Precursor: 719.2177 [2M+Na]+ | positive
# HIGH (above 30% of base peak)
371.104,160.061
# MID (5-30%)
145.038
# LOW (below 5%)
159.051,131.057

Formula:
C17H20N2O4S
Molecular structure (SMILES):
COc1ccc(C)nc1NS(=O)(=O)c1ccc2c(c1)CC(C)(C)O2
Instrument:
Bruker timsTOF Pro 2
Energy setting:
60 eV
Collision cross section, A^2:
268.9
